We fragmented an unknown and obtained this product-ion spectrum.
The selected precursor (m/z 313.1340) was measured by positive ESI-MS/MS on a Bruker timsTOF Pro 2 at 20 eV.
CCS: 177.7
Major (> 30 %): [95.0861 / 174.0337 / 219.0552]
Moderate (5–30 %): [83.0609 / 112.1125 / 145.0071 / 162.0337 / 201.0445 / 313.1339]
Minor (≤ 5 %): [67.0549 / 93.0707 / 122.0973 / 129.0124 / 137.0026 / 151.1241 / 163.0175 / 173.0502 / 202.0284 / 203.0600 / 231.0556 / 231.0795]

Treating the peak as [M+H-H2O]+ leaves a neutral of 313.1340 + 17.0033 = 330.1373 Da.
Elemental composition C13H22N4O4S (+3.4 ppm, RDBE 5), picked from 58 formulas within 10 ppm.
Top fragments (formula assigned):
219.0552 C6H11N4O3S+, loss of C7H10
202.0284 C6H8N3O3S+, loss of C7H13N
201.0445 C6H9N4O2S+, loss of C7H12O
163.0175 C4H7N2O3S+, loss of C9H14N2
145.0071 C4H5N2O2S+, loss of C9H16N2O
112.1125 C7H14N+, loss of C6H7N3O3S
95.0861 C7H11+, loss of C6H10N4O3S
83.0609 C4H7N2+, loss of C9H14N2O3S
Substructure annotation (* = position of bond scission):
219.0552 *NC(=O)CNS(=O)(=O)c1cnn(C)c1
202.0284 *C(=O)CNS(=O)(=O)c1cnn(C)c1
145.0071 *S(=O)(=O)c1cnn(C)c1
112.1125 *NCC1(*)CCCCC1
The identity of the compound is Cn1cc(S(=O)(=O)NCC(=O)NCC2(O)CCCCC2)cn1, formula C13H22N4O4S.
